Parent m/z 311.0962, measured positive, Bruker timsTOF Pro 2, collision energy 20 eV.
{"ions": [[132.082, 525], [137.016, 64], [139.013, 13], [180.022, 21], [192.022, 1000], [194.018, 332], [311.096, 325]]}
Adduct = [M+H]+
Candidate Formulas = C15H16ClFN2O2 (+1.6 ppm), C7H14F4N4O5 (-3.6 ppm), C13H12F2N4O3 (+3.8 ppm), C8H18F4N4S2 (-6.4 ppm); 56 CHNOPSFCl formulas within 10 ppm
Formula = C15H16ClFN2O2
Precursor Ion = C15H17ClFN2O2+
Smiles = OCC1CC(F)CN1Cc1ncc(-c2cccc(Cl)c2)o1
